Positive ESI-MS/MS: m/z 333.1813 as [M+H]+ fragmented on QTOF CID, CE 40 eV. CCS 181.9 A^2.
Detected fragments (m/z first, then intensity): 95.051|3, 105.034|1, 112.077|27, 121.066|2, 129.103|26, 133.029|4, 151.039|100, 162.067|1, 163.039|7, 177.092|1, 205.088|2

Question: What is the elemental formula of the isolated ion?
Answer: C18H25N2O4+
Question: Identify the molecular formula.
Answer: C18H24N2O4
Question: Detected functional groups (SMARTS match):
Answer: amide, methoxy, benzene ring, pyrrolidine
Question: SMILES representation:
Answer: c1cc(OC)cc(OCC2CC2)c1C(=O)N1CCC(CC(N)=O)C1
